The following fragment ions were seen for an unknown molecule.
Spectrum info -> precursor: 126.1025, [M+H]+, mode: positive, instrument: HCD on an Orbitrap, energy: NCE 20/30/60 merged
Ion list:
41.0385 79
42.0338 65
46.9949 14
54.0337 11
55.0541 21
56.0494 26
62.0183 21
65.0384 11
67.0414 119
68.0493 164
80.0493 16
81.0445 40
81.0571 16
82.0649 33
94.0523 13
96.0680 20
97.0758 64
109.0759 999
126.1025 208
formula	C6H11N3
smiles	Cn1cnc(CCN)c1
name	1-Methylhistamine
